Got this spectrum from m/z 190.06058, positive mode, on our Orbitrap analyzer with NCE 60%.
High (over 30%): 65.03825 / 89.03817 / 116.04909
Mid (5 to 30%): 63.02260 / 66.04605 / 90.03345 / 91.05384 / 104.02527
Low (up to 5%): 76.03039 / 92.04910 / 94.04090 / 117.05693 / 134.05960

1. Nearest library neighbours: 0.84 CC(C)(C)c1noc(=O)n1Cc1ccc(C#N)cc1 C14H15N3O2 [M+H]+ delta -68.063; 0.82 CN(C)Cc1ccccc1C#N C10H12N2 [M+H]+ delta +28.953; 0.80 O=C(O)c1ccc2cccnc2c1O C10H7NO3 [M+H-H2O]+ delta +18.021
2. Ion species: [M+H]+
3. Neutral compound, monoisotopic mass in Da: 189.0538
4. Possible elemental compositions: C6H11ClF3N (+0.5 ppm), C9H7N3O2 (-2.8 ppm)
5. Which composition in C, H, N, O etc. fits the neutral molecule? C9H7N3O2
6. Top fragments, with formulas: 89.03817 C7H5+, 76.03039 C6H4+
7. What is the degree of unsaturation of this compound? 8
8. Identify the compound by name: 2-(1H-1,2,3-TRIAZOL-1-YL)BENZOIC ACID
9. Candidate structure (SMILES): O=C(O)c1ccccc1-n1ccnn1
